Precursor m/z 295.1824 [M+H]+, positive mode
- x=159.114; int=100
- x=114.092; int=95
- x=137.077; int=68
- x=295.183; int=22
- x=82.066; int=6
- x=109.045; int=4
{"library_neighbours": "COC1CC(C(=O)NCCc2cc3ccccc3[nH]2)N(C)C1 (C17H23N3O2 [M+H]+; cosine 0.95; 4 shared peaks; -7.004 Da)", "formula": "C16H23FN2O2", "precursor_ion": "C16H24FN2O2+", "diagnostic_ions": "109.045 = fluorobenzyl", "rdbe": "6", "smiles": "COC1CC(C(=O)NC(C)(C)c2ccc(F)cc2)N(C)C1", "instrument": "Bruker timsTOF Pro 2", "collision_energy": "20 eV", "ccs": "170.3"}
